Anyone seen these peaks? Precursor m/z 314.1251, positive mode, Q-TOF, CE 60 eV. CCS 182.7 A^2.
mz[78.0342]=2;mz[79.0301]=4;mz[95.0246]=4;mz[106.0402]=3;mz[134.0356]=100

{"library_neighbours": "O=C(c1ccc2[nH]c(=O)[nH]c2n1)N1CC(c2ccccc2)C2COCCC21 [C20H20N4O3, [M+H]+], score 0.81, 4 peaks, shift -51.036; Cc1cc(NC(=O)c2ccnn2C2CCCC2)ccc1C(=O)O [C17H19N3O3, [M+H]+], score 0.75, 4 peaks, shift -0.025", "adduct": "[M+H]+", "formula": "C15H15N5O3", "fragments": "134.0356 C6H4N3O+; 95.0246 C4H3N2O+; 79.0301 C4H3N2+", "groups": "amide, nitrile, benzene ring, pyrazole", "smiles": "CNC(=O)COc1ccc(NC(=O)c2ccn(CC#N)n2)cc1"}
